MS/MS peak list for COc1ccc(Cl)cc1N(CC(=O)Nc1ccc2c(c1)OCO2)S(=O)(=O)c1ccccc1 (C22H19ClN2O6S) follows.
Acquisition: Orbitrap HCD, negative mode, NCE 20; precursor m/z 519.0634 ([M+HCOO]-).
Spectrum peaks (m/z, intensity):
473.0563 / 1.000, 296.0137 / 0.147, 276.0410 / 0.141, 271.0256 / 0.064, 141.0009 / 0.893
